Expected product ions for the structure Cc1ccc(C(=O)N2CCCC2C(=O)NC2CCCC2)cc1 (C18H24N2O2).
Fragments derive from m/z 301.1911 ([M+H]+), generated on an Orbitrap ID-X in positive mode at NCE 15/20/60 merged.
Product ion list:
Mz: 91.054 intensity: 0.05 annotation: C7H7+; Mz: 109.064 intensity: 0.04 annotation: C7H9O+; Mz: 119.049 intensity: 1.00 annotation: C8H7O+; Mz: 188.107 intensity: 0.53 annotation: C12H14NO+; Mz: 216.102 intensity: 0.53 annotation: C13H14NO2+
